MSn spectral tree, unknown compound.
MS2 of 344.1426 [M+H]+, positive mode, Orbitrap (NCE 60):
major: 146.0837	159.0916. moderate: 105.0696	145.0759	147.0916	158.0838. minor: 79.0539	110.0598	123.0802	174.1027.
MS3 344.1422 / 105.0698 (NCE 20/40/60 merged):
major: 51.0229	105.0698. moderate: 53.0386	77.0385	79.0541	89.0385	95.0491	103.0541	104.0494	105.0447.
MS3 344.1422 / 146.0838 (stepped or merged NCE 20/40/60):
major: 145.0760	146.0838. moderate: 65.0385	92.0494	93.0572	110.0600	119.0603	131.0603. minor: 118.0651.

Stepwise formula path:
C18H22N3O2S+, minus C10H13N3O2S gives C8H9+
C18H22N3O2S+, minus C9H12NO2S gives C9H10N2+
1. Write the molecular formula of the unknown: C18H21N3O2S
2. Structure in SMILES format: Cc1ccc(S(=O)(=O)NCCc2cn3cccc(C)c3n2)c(C)c1
